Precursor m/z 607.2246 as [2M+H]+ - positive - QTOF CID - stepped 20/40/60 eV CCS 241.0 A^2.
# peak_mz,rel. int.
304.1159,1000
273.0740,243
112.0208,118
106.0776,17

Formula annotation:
C12H21N3O2S2
Structure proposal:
CNCC1CCN(S(=O)(=O)c2sc(C)nc2C)CC1
